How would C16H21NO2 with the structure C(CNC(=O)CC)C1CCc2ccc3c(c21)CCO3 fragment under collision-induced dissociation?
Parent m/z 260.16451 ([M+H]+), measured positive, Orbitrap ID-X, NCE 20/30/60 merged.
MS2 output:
Peak m/z: 57.03349 91.05427 105.06993 131.04928 131.08563 133.06486 141.07008 144.05712 145.06496 158.07273 159.08045 161.09612 172.08849 187.11175 204.13833 260.16464
rel. int.: 7 4 3 4 8 14 4 8 3 10 47 6 9 45 100 28
